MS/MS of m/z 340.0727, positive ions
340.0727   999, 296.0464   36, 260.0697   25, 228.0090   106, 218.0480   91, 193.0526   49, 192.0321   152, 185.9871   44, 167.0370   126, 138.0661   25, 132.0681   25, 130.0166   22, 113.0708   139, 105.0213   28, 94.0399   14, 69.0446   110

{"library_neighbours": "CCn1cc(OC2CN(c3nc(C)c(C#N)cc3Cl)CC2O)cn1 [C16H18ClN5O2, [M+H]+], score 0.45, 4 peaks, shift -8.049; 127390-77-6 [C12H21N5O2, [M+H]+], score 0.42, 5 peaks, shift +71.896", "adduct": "[M+H]+", "candidate_formulas": "C14H15Cl2N5O (+0.2 ppm), C9H20ClF2N3O2S2 (+0.2 ppm), C13H9N9OS (+1.0 ppm); 54 CHNOPSFCl formulas within 5 ppm", "formula": "C14H15Cl2N5O", "precursor_ion": "C14H16Cl2N5O+", "smiles": "Cc1ccc(Nc2nc(Cl)nc(N3CCOCC3)n2)cc1Cl", "instrument": "Orbitrap ID-X", "collision_energy": "stepped or merged NCE 20/60"}
